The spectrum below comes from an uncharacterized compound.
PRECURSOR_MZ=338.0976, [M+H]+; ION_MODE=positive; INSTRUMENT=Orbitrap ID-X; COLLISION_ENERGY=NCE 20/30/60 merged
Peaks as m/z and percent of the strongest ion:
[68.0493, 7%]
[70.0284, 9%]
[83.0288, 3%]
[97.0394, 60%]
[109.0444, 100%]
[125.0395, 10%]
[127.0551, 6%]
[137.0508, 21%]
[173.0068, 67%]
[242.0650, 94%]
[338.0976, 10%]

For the [M+H]+ case the neutral comes to 338.0976 - 1.0073 = 337.0903 Da.
40 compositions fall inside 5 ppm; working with C15H16FN3O3S (+2.0 ppm; RDBE 9).
Breaking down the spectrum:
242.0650 C11H13FNO2S+, loss of C4H4N2O
173.0068 C7H6FO2S+, loss of C8H11N3O
109.0444 C7H6F+, loss of C8H11N3O3S; fluorobenzyl
97.0394 C4H5N2O+, loss of C11H12FNO2S
68.0493 C4H6N+, loss of C11H11FN2O3S
The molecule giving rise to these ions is Cc1cc(F)ccc1S(=O)(=O)N1CCC(Oc2ccncn2)C1 (C15H16FN3O3S).
